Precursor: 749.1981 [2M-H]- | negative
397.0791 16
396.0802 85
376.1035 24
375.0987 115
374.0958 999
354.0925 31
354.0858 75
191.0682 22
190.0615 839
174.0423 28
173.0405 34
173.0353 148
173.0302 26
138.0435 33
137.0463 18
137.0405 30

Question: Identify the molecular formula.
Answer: C18H15F2N3O4
Question: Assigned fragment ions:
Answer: 374.0958 C18H14F2N3O4-, 173.0353 C9H5N2O2-, 137.0405 C8H6FO-
Question: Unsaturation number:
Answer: 12
Question: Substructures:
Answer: carboxylic acid; amide; benzene ring; imidazole; aryl fluoride
Question: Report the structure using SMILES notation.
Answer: [nH]1c(=O)n(CC(=O)NC(CC(=O)O)c2ccc(F)cc2F)c2ccccc12
Question: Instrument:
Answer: Bruker timsTOF Pro 2
Question: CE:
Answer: 40 eV
Question: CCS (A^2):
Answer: 247.0
